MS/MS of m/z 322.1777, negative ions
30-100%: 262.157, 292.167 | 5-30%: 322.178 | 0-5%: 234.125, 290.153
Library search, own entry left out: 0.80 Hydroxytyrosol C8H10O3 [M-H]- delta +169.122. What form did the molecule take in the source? [M-H]-. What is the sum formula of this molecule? C16H25N3O4. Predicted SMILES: CCn1nccc1C1OCCCC1CNC(=O)C1(CO)COC1. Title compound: N-{[(2R,3S)-2-(1-ethyl-1H-pyrazol-5-yl)oxan-3-yl]methyl}-3-(hydroxymethyl)oxetane-3-carboxamide. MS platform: Bruker timsTOF Pro 2. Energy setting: 20 eV. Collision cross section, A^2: 176.9.
